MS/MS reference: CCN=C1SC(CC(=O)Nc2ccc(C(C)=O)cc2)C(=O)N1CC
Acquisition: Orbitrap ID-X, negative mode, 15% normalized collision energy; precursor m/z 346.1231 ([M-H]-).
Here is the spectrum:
131.0640 (100, C5H11N2S-), 134.0603 (4, C8H8NO-), 214.0500 (14, C12H8NO3-), 248.0375 (86, C12H10NO3S-), 346.1219 (34, C17H20N3O3S-)
